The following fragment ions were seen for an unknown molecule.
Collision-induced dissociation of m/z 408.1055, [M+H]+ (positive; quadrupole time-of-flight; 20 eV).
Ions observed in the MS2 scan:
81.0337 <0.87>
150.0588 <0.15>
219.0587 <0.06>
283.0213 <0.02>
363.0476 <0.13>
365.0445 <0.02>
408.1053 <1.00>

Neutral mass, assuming [M+H]+: 408.1055 - 1.0073 = 407.0982 Da.
My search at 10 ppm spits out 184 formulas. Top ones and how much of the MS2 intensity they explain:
C24H11F2N5 -0.1 ppm, 98%
C15H22NO10P +0.2 ppm, 98%
C18H21N3O4S2 +2.2 ppm, 98%
No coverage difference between C18H21N3O4S2 and C24H11F2N5 was observed; formula = C18H21N3O4S2 (+2.2 ppm, RDBE 10).
Fragment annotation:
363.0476 C16H15N2O4S2+, loss of dimethylamine or ethylamine (C2H7N)
219.0587 C11H11N2OS+, loss of C7H11NO3S
150.0588 C5H12NO2S+, loss of C13H10N2O2S
81.0337 C5H5O+, loss of C13H17N3O3S2
Cleaved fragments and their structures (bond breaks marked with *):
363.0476 *S(=O)(=O)CCCSc1nc2ccccc2c(=O)n1Cc1ccco1
150.0588 *CCCS(=O)(=O)N(C)C
81.0337 *Cc1ccco1
Solution: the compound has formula C18H21N3O4S2 and SMILES CN(C)S(=O)(=O)CCCSc1nc2ccccc2c(=O)n1Cc1ccco1.
